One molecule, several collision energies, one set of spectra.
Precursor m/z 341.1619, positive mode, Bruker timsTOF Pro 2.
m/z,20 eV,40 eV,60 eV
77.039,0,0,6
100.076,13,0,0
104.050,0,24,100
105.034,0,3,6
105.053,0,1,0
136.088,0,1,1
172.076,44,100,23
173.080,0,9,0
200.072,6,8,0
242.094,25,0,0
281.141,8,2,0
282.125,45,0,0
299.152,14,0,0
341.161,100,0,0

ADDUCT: [M+H]+
FORMULA: C18H20N4O3
SMILES: CC(=O)NC(C)(C)c1noc(Cc2nc(-c3ccccc3)oc2C)n1
